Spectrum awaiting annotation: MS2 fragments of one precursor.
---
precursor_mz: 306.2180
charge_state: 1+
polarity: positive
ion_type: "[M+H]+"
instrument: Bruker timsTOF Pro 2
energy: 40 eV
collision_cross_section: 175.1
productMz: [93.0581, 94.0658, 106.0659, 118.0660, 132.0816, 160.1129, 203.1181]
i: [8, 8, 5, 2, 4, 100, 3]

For [M+H]+ the neutral molecule weighs 306.2180 - 1.0073 = 305.2107.
9 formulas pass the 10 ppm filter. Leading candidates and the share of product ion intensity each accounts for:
C10H27N9S -0.9 ppm, 12%
C17H27N3O2 +1.3 ppm, 98%
C12H28ClN7 +4.1 ppm, 0%
C10H24FN9O +6.4 ppm, 91%
C15H26F3N3 +9.3 ppm, 12%
Preferred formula C17H27N3O2 -- +1.3 ppm, RDBE 6, strongest fragment support.
Peak-by-peak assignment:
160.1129 C11H14N+, loss of C6H14N2O2
132.0816 C9H10N+, loss of C8H18N2O2
106.0659 C7H8N+, loss of C10H20N2O2
94.0658 C6H8N+, loss of C11H20N2O2
93.0581 C6H7N+, loss of C11H21N2O2
Assign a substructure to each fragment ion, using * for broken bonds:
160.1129 *C(c1ccccn1)C1CCCC1
93.0581 *C(*)c1ccccn1
With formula C17H27N3O2, the structure that explains the spectrum is CC(C)C(CO)NC(=O)NC(c1ccccn1)C1CCCC1.
